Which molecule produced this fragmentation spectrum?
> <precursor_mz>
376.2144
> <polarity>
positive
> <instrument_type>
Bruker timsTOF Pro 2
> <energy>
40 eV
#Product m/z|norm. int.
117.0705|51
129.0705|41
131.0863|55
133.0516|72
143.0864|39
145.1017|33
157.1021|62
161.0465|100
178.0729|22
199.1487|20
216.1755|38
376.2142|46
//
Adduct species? [M+H]+. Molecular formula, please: C22H25N5O. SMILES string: O=C(Cc1nc2ncccn2n1)N1CCCC2(CCCCc3ccccc32)C1.
